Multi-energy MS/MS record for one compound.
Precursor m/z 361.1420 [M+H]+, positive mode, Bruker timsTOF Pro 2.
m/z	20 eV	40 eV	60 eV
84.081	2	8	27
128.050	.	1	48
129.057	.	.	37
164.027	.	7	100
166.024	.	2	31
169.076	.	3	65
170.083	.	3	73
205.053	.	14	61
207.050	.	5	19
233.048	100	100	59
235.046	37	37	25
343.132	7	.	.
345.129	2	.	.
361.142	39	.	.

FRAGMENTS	233.048 C12H10ClN2O+, 205.053 C11H10ClN2+, 170.083 C11H10N2+, 169.076 C11H9N2+, 129.057 C9H7N+, 128.050 C9H6N+, 84.081 C5H10N+
FORMULA	C18H21ClN4O2
NAME	4-(4-chloro-3,5-dimethyl-1H-pyrazol-1-yl)-N-(2-oxoazepan-3-yl)benzamide
SMILES	Cc1nn(-c2ccc(C(=O)NC3CCCCNC3=O)cc2)c(C)c1Cl
